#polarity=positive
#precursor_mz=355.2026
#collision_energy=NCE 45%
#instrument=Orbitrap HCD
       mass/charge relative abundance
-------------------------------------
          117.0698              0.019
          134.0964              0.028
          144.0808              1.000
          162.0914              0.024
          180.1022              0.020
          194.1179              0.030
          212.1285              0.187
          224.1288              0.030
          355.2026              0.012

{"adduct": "[M+H]+", "neutral_mass": "354.1943", "precursor_ion": "C21H27N2O3+", "fragments": "212.1285 C11H18NO3+, 194.1179 C11H16NO2+, 144.0808 C10H10N+", "formula": "C21H26N2O3", "rdbe": "10", "class": "Alkaloids and derivatives > Yohimbine alkaloids", "np_class": "Alkaloids / Tryptophan alkaloids", "groups": "ester, alcohol, methoxy, tertiary amine, benzene ring, indole, piperidine", "smiles": "COC(=O)C1C(O)CCC2CN3CCc4c([nH]c5ccccc45)C3CC21"}
